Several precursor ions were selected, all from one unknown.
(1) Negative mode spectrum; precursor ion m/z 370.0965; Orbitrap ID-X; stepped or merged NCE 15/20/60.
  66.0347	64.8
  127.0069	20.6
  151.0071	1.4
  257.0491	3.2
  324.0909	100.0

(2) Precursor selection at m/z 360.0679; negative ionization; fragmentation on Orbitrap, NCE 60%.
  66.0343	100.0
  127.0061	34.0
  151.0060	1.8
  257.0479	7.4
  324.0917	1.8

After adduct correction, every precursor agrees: 325.0983 from 370.0965 as [M+HCOO]-; 325.0985 from 360.0679 as [M+Cl]-.
So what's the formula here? C18H16ClN3O
Peak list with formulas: from the [M+HCOO]- precursor, 324.0909 C18H15ClN3O-, 257.0491 C14H10ClN2O-, 127.0069 C5H4ClN2-, 66.0347 C4H4N-
So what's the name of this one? EiM08-39230
Molecular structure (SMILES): O=C(CC(c1ccccc1)n1cccc1)Nc1ccc(Cl)nc1
